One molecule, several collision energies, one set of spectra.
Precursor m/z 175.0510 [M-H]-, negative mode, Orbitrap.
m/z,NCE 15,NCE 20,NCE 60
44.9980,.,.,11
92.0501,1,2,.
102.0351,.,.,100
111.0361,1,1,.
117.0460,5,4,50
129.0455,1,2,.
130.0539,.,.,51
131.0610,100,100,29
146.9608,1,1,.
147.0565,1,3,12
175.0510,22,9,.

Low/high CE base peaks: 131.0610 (C8H7N2-) / 102.0351 (C7H4N-).
fragments	147.0565 C8H7N2O-, 131.0610 C8H7N2-, 130.0539 C8H6N2-, 117.0460 C7H5N2-, 102.0351 C7H4N-, 44.9980 CHO2-
formula	C9H8N2O2
smiles	O=C(O)Cn1cnc2ccccc21
